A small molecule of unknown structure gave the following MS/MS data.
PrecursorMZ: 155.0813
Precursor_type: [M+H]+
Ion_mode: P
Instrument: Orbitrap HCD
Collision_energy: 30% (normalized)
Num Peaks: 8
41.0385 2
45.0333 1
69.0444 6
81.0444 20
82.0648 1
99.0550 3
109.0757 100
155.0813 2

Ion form [M+H]+; neutral M computed as 155.0813 - 1.0073 = 154.0740.
Only C7H10N2O2 satisfies the 5 ppm criterion, deviating by -1.3 ppm (RDBE 4).
Formulas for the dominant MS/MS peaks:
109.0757 C6H9N2+, loss of formic acid (or H2O + CO) (CH2O2)
99.0550 C4H7N2O+, loss of C3H4O
81.0444 C4H5N2+, loss of C3H6O2 (methyl acetate or propionic acid)
69.0444 C3H5N2+, loss of C4H6O2
Give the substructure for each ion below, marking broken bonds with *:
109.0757 *C(CC)n1cccn1
81.0444 *C(*)n1cccn1
69.0444 *n1cccn1
Answer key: 2-(1H-pyrazol-1-yl)butanoic acid (C7H10N2O2); SMILES n1cccn1C(CC)C(=O)O
